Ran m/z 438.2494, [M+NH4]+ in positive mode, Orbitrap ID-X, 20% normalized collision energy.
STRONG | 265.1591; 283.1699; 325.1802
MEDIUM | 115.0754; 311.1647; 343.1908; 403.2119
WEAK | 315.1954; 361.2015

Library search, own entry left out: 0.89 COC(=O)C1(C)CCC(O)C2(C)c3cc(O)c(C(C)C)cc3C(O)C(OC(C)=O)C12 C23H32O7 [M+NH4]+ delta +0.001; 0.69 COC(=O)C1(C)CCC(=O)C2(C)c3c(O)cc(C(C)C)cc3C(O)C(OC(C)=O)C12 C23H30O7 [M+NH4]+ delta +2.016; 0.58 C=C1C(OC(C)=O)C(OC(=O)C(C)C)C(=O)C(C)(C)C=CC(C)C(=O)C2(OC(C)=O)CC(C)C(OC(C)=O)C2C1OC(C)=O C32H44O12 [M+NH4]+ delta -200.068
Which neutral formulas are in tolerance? C24H36O2S2 (-0.2 ppm), C23H32O7 (+1.8 ppm), C17H28N10OS (-3.0 ppm), C19H31F3N4OS (-3.6 ppm), C17H34F2O9 (-3.6 ppm); 51 CHNOPSFCl formulas within 5 ppm
Which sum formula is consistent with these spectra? C23H32O7
What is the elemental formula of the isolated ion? C23H36NO7+
Interpreted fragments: 343.1908 C21H27O4+, 325.1802 C21H25O3+, 311.1647 C20H23O3+, 283.1699 C19H23O2+, 265.1591 C19H21O+
Q: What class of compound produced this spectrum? Prenol lipids / Diterpenoids
SMILES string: COC(=O)C1(C)CCC(O)C2(C)c3c(O)cc(C(C)C)cc3C(O)C(OC(C)=O)C12
